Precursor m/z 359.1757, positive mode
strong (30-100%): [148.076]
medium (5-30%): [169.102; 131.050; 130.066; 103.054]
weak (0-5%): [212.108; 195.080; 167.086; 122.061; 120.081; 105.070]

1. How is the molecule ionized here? [M+H]+
2. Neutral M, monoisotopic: 358.1681
3. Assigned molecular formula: C23H22N2O2
4. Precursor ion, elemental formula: C23H23N2O2+
5. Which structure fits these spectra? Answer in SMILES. c1(=O)ccc2c([nH]1)CCCC2NC(=O)c1cccc(-c2cccc(C)c2)c1
6. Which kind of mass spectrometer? Bruker timsTOF Pro 2
7. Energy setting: 40 eV
8. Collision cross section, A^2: 202.7
